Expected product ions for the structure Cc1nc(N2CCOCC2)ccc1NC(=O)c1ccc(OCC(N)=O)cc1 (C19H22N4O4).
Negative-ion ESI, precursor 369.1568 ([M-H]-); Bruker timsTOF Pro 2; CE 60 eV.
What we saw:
- MAJOR (> 30 %): 92.027 238.063 [C13H8N3O2-] 250.062 [C14H8N3O2-] 252.077 [C14H10N3O2-] 296.106 [C16H14N3O3-] 310.121 [C17H16N3O3-]
- MODERATE (5–30 %): 92.031 134.071 [C7H8N3-] 147.081 225.065 236.086 237.101 237.104 [C15H13N2O-] 264.081 266.094 [C15H12N3O2-]
Ion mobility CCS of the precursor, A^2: 204.2
